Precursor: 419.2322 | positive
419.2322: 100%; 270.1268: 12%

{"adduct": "[M+H]+", "candidate_formulas": "C18H34N4O5S (-0.2 ppm), C16H28F2N8O3 (-0.8 ppm), C19H35FN4OS2 (+3.1 ppm), C11H31FN10O4S (+3.5 ppm), C20H36Cl2N4O (-4.0 ppm); 43 CHNOPSFCl formulas within 5 ppm", "formula": "C18H34N4O5S", "precursor_ion": "C18H35N4O5S+", "fragments": "270.1268 C12H20N3O2S+", "class": "Organoheterocyclic compounds / Biotin and derivatives", "smiles": "NCCOCCOCCOCCNC(=O)CCCCC1SCC2NC(=O)NC21", "name": "Biotin-PEG3-Amine", "instrument": "Orbitrap ID-X", "collision_energy": "NCE 20%"}
